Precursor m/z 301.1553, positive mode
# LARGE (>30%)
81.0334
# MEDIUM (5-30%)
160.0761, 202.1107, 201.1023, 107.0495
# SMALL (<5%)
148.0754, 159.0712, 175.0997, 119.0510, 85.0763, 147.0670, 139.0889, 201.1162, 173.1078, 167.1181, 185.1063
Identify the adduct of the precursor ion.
[M+H]+
Formula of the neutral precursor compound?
C17H20N2O3
Assign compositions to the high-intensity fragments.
202.1107 C12H14N2O+; 201.1023 C12H13N2O+; 160.0761 C10H10NO+; 107.0495 C7H7O+; 81.0334 C5H5O+
Lost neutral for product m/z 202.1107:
C5H7O2
2D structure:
O=C(Cc1ccccc1O)N1CCN(Cc2ccco2)CC1
Instrument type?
Bruker timsTOF Pro 2
Energy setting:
40 eV
CCS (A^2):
168.2
